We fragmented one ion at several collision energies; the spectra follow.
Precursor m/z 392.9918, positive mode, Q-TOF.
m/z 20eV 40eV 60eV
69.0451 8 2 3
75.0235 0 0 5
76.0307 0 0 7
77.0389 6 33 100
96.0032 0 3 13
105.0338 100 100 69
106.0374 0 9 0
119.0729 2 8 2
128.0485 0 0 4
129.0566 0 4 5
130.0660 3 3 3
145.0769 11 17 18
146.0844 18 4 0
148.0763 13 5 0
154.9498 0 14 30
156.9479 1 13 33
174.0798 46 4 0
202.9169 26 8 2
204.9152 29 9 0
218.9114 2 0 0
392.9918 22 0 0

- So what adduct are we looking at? [M+H]+
- Exercise: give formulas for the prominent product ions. 202.9169 C6H4BrOS+; 174.0798 C10H10N2O+; 154.9498 C6H4Br+; 146.0844 C9H10N2+; 145.0769 C9H9N2+; 96.0032 C5H4S+; 77.0389 C6H5+
- What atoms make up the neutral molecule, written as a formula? C16H13BrN2O3S
- Candidate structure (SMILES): Cc1noc(-c2ccccc2)c1NS(=O)(=O)c1cccc(Br)c1
